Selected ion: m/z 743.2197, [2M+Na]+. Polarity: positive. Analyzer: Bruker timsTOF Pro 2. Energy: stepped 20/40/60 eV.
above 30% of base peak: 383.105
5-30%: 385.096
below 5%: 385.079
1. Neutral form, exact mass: 360.1155
2. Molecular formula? C15H21FN2O5S
